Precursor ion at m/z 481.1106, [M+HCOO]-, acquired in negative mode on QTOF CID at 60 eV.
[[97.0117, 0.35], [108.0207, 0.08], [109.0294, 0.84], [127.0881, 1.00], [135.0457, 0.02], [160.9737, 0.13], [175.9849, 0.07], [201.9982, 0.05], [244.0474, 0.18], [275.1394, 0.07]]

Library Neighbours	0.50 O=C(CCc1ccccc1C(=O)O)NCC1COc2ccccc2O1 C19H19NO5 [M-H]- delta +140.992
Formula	C20H24N2O5S2
Smiles	Cc1ccc(S(=O)(=O)N2CCCC(C(=O)NCC3COc4ccccc4O3)C2)s1
Name	N-[(2,3-dihydro-1,4-benzodioxin-2-yl)methyl]-1-[(5-methylthiophen-2-yl)sulfonyl]piperidine-3-carboxamide
